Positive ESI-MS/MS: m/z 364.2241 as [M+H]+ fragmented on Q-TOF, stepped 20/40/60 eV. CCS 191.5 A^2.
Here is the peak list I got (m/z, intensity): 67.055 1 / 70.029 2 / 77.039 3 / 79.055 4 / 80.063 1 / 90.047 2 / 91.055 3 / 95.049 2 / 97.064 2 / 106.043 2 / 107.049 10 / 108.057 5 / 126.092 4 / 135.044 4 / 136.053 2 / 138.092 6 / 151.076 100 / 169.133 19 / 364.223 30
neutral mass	363.2158
precursor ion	C19H30N3O4+
formula	C19H29N3O4
rdbe	7
smiles	CNC(=O)C1CCCC1NC(C)C(=O)NCc1ccc(OC)c(OC)c1
